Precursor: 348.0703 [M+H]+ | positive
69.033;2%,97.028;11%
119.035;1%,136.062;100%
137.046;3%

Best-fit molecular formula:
C10H14N5O7P
Exercise: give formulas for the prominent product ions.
136.062 C5H6N5+, 97.028 C5H5O2+
What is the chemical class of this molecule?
Purine ribonucleotides
Which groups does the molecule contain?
alcohol; phosphate; imidazole; pyrimidine
Report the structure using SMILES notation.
Nc1ncnc2c1ncn2C1OC(COP(=O)(O)O)C(O)C1O
Assigned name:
5'-adenylic acid
Known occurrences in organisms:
Homo sapiens, Caenorhabditis elegans, Phaseolus vulgaris and 1 more
Instrument:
Orbitrap ID-X
Collision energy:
NCE 60%
